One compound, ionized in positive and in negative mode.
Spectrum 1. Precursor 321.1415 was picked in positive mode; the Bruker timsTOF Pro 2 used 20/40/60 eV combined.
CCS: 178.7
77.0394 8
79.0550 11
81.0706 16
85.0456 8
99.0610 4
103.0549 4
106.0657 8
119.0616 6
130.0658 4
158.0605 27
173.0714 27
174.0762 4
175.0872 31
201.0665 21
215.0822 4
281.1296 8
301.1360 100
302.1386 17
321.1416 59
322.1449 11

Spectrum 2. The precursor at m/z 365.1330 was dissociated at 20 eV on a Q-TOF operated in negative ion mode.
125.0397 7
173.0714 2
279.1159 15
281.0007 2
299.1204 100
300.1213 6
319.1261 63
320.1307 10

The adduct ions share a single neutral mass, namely 320.1342 from 321.1415 as [M+H]+; 320.1348 from 365.1330 as [M+HCOO]-.
Formula	C17H18F2N2O2
Fragments	from the [M+H]+ precursor, 301.1360 C17H18FN2O2+, 201.0665 C11H9N2O2+, 173.0714 C10H9N2O+, 158.0605 C10H8NO+, 81.0706 C6H9+
Smiles	Cc1coc(-c2cccc(NC(=O)CC3CCCC3(F)F)c2)n1
